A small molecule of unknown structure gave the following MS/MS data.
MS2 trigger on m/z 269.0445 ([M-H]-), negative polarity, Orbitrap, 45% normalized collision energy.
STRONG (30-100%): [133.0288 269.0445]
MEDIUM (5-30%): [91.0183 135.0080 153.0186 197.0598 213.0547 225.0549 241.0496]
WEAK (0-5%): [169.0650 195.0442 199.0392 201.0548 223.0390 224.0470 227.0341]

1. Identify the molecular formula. C15H10O5
2. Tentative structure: O=C1C(=Cc2ccc(O)c(O)c2)Oc2cc(O)ccc21
3. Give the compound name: Sulfuretin
4. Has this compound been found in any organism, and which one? Toxicodendron vernicifluum, Dalbergia odorifera, Astragalus microcephalus and others
